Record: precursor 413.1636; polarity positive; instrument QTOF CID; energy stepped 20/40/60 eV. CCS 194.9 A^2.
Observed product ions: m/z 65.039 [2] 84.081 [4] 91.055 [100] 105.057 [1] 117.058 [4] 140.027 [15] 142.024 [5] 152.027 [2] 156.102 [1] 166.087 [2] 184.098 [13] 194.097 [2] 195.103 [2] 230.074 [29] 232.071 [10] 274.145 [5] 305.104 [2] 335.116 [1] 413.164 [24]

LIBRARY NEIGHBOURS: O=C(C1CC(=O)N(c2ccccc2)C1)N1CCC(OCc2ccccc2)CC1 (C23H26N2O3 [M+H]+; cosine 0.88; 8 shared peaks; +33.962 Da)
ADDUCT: [M+H]+
NEUTRAL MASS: 412.1554
FORMULA: C23H25ClN2O3
PRECURSOR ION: C23H26ClN2O3+
FRAGMENTS: 184.098 C9H14NO3+, 140.027 C7H7ClN+, 91.055 C7H7+
DIAGNOSTIC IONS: 91.055 = benzyl/tropylium, 84.081 = tetrahydropyridinium (piperidine type)
SMILES: O=C(C1CC(=O)N(c2cccc(Cl)c2)C1)N1CCC(OCc2ccccc2)CC1
